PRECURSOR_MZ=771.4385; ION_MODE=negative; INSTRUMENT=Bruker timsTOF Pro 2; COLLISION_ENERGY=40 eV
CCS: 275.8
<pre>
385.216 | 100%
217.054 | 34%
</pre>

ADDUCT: [2M-H]-
FORMULA: C20H27FN6O
FRAGMENTS: 385.216 C20H26FN6O-
